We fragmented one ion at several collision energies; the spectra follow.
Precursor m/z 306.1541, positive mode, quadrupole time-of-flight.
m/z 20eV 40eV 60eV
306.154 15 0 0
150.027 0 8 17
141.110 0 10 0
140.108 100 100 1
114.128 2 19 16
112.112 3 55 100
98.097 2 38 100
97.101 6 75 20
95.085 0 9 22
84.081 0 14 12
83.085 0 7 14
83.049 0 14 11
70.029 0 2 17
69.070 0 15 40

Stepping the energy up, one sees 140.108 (C8H14NO+) lose its lead to 112.112 (C7H14N+).
1. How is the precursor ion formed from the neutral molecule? [M+H]+
2. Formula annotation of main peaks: 150.027 C4H3F3N3+; 140.108 C8H14NO+; 114.128 C7H16N+; 112.112 C7H14N+; 98.097 C6H12N+; 97.101 C7H13+; 95.085 C7H11+; 84.081 C5H10N+
3. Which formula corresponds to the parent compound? C12H18F3N5O
4. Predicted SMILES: CC1CC(C)CN(C(=O)NCc2nc(C(F)(F)F)n[nH]2)C1
